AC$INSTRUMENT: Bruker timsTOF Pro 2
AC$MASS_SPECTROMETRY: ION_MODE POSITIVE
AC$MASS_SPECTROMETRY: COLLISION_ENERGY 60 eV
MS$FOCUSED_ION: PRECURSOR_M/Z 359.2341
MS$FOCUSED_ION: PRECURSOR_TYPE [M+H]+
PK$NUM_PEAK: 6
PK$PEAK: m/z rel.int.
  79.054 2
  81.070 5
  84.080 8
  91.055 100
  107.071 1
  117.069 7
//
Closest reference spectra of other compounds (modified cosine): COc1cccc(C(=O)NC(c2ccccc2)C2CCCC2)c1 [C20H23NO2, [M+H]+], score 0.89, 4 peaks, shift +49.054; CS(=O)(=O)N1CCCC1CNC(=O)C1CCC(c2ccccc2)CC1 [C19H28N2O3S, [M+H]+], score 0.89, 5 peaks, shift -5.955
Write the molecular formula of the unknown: C21H30N2O3
Diagnostic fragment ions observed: 91.055 = benzyl/tropylium, 84.080 = tetrahydropyridinium (piperidine type)
Functional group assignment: carboxylic acid; amide; tertiary amine; benzene ring; piperidine
Canonical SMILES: CN(CC(=O)O)C1CCN(C(=O)C2CCC(c3ccccc3)CC2)CC1
